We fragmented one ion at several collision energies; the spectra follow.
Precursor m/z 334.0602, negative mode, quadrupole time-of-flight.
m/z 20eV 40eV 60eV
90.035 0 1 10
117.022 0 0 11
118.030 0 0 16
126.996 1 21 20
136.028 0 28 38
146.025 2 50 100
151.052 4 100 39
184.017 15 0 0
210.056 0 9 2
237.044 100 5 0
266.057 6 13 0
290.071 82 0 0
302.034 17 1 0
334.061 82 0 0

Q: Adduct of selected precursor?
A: [M-H]-
Q: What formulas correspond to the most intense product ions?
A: 302.034 C14H9ClN3O3-; 290.071 C14H13ClN3O2-; 266.057 C14H8N3O3-; 184.017 C8H7ClNO2-; 151.052 C7H7N2O2-; 146.025 C8H4NO2-; 126.996 C6H4ClO-; 118.030 C7H4NO-
Q: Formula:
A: C15H14ClN3O4
Q: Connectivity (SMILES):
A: COC(=O)c1n[nH]c2c1CN(C(=O)c1cc(O)ccc1Cl)CC2
Q: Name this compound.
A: methyl 5-(2-chloro-5-hydroxybenzoyl)-1H,4H,5H,6H,7H-pyrazolo[4,3-c]pyridine-3-carboxylate
